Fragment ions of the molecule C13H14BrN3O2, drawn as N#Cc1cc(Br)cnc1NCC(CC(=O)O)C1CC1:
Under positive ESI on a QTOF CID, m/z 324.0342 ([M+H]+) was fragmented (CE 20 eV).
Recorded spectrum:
(324.0351,24%)
(306.0245,39%)
(278.0292,10%)
(223.9456,4%)
(209.9666,100%)
(197.9669,9%)
(127.0759,2%)
(109.0652,6%)
(85.0657,6%)
(81.0706,7%)
